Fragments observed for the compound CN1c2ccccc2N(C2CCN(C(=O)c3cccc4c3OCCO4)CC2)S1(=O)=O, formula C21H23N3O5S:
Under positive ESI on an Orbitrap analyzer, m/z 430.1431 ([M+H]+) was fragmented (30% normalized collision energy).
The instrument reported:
strong (>30%): 163.039 [C9H7O3+]
medium (5-30%): 187.123 [C12H15N2+] 159.092 [C10H11N2+]
weak (<5%): 430.143 [C21H24N3O5S+]
